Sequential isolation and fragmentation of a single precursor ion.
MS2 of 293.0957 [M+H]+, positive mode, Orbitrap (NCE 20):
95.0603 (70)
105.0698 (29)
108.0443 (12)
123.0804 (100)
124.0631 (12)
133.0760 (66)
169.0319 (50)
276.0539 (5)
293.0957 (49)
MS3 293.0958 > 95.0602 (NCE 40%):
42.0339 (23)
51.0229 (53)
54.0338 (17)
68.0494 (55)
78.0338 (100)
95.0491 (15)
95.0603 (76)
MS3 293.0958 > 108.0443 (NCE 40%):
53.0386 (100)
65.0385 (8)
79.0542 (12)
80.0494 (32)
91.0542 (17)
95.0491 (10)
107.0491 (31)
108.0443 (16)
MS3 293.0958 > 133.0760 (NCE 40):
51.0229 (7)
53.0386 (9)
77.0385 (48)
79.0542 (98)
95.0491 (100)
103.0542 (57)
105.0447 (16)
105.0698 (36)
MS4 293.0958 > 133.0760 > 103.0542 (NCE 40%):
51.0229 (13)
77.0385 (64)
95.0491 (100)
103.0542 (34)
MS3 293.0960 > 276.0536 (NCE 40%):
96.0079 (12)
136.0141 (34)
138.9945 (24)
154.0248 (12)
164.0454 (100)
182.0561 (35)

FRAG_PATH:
C14H17N2O3S+ -(C9H10O3S)-> C5H7N2+
C14H17N2O3S+ -(C8H11NO2S)-> C6H6NO+
Molecular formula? C14H16N2O3S. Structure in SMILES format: Cc1ccc(S(=O)(=O)Nc2nocc2C2CC2)cc1C.
